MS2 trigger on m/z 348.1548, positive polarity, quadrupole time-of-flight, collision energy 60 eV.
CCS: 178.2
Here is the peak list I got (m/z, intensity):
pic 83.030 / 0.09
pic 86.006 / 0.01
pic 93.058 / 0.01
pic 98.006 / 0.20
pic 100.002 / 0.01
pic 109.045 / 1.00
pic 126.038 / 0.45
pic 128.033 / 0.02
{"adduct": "[M+H]+", "formula": "C18H22FN3OS", "smiles": "CCC(NC(=O)N(Cc1ccccc1F)C1CCC1)c1nccs1"}
